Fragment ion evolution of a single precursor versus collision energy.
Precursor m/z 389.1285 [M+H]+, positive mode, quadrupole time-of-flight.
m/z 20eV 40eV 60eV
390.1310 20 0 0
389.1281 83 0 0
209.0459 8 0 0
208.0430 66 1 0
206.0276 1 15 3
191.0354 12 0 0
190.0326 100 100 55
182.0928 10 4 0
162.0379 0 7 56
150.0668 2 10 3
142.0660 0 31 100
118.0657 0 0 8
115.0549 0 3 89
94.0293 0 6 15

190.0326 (C10H8NOS+) is most intense at low collision energy but is overtaken by 142.0660 (C10H8N+) at high collision energy.
Question: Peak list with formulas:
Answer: 208.0430 C10H10NO2S+, 206.0276 C10H8NO2S+, 190.0326 C10H8NOS+, 162.0379 C9H8NS+, 142.0660 C10H8N+, 94.0293 C5H4NO+
Question: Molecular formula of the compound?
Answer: C18H20N4O4S
Question: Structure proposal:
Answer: COC1CC(c2nc(C)no2)N(S(=O)(=O)c2cccc3cc(C)cnc23)C1
